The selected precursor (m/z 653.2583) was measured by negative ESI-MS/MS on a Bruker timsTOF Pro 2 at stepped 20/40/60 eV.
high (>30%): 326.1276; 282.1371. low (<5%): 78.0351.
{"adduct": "[2M-H]-", "formula": "C16H17N5O3", "fragments": "326.1276 C16H16N5O3-, 282.1371 C15H16N5O-", "rdbe": "11", "smiles": "O=C(NC1CCCN(c2ncccn2)C1)c1ccc(C(=O)O)nc1", "name": "5-{[1-(pyrimidin-2-yl)piperidin-3-yl]carbamoyl}pyridine-2-carboxylic acid"}
